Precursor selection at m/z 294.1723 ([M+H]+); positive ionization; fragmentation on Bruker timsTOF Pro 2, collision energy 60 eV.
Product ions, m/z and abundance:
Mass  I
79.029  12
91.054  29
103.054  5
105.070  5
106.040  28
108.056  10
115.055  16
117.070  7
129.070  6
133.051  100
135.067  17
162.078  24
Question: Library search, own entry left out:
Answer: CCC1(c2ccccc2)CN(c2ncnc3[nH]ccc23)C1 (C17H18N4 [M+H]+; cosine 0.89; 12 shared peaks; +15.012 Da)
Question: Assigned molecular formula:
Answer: C17H19N5
Question: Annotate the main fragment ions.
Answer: 162.078 C7H8N5+; 135.067 C6H7N4+; 133.051 C6H5N4+; 115.055 C9H7+; 91.054 C7H7+
Question: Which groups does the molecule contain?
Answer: benzene ring; imidazole; pyrimidine
Question: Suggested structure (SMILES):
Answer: Cn1cnc2c(NCCC3(c4ccccc4)CC3)ncnc21
